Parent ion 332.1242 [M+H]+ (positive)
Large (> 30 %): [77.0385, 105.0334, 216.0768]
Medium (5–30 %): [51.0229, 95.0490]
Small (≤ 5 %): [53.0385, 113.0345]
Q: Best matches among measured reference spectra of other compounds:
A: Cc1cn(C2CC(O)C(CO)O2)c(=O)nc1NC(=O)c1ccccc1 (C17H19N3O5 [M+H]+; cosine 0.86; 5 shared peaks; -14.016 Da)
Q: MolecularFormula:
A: C16H17N3O5
Q: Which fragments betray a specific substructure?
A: 105.0334 = benzoyl, 77.0385 = phenyl
Q: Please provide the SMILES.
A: O=C(Nc1ccn(C2CC(O)C(CO)O2)c(=O)n1)c1ccccc1
Q: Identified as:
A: N4-Benzoyl-2'-deoxycytidine
Q: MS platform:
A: Orbitrap ID-X, MSn scans merged into one pseudo-MS2
Q: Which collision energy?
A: NCE 15/20/40/60 merged
